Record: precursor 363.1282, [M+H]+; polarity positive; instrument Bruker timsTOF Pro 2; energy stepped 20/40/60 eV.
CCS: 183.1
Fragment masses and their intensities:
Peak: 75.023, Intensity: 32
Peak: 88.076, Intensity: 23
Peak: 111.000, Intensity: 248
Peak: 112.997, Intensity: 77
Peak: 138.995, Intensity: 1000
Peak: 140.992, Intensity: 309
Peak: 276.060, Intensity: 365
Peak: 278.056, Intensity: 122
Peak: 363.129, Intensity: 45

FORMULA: C19H20ClFN2O2
RDBE: 10
SMILES: O=C(NCC(c1ccc(F)cc1)N1CCOCC1)c1ccccc1Cl
NAME: 2-chloro-N-[2-(4-fluorophenyl)-2-(morpholin-4-yl)ethyl]benzamide
